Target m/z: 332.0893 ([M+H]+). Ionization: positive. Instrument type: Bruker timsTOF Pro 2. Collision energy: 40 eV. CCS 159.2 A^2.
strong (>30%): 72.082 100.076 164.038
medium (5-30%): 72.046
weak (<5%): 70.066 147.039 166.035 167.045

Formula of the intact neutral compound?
C10H16F3N3O4S
What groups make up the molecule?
amide; lactam; sulfonamide; trifluoromethyl
Translate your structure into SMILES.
CC(C(=O)N(C)C)S(=O)(=O)N1CC(=O)N(CC(F)(F)F)C1
